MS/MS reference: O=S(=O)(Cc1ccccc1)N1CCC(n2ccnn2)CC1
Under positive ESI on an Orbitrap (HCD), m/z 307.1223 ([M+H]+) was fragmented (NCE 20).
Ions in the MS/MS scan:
big peaks (over 30%): [84.0806 91.0541 130.0320 160.0868 174.1277]
mid-size peaks (5 to 30%): [70.0398 173.1199 199.0647 243.1604 307.1223]
small peaks (up to 5%): [172.1120 238.0895]
